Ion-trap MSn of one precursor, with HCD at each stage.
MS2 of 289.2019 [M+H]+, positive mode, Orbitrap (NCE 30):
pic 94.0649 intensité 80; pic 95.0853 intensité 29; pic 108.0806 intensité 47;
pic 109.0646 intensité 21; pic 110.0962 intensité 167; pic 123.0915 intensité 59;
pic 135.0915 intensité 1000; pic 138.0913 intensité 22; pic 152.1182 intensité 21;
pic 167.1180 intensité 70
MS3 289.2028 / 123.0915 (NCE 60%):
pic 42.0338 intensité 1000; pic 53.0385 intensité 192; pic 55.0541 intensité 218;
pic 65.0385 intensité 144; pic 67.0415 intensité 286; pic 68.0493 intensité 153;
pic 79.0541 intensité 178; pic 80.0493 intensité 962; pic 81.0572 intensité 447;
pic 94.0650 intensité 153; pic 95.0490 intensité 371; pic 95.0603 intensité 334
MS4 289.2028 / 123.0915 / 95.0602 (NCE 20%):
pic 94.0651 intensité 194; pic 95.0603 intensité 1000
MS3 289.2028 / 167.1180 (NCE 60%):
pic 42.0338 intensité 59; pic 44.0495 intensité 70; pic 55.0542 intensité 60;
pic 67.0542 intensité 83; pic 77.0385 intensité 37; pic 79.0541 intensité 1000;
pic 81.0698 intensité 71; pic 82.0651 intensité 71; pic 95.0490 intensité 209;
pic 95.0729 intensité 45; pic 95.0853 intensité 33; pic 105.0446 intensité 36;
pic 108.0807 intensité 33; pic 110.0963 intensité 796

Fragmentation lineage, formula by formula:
C16H25N4O+, minus C9H14N2O gives C7H11N2+, minus C2H4 gives C5H7N2+
C16H25N4O+, minus C7H10N2 gives C9H15N2O+
Candidate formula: C16H24N4O. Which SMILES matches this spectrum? Cn1ncc(C2CC2)c1CNC(=O)C1NCC12CCCC2.
